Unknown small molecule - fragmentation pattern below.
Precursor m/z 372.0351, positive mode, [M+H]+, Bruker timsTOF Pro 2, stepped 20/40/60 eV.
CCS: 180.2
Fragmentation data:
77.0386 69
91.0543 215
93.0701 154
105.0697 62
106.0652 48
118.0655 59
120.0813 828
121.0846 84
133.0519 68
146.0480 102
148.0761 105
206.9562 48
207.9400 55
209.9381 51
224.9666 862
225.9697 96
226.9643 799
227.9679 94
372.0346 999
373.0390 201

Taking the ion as [M+H]+, the neutral mass is 372.0351 - 1.0073 = 371.0278 Da.
Allowing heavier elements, C17H14BrN3O2 fits at +2.4 ppm (RDBE 12).
How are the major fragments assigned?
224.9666 C8H6BrN2O+, loss of C9H9NO
148.0761 C9H10NO+, loss of C8H5BrN2O
146.0480 C8H6N2O+, loss of C9H9BrNO
120.0813 C8H10N+, loss of C9H5BrN2O2
93.0701 C7H9+, loss of C10H6BrN3O2
91.0543 C7H7+, loss of C10H8BrN3O2
77.0386 C6H5+, loss of C11H10BrN3O2; phenyl
Substructure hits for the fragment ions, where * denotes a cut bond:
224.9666 *n1cnc2ccc(Br)cc2c1=O
148.0761 *CC(=O)Nc1ccccc1C
146.0480 *c1ccc2ncn(*)c(=O)c2c1
93.0701 *c1ccccc1C
So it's c12cc(Br)ccc1ncn(CC(=O)Nc1ccccc1C)c2=O, which fits C17H14BrN3O2.
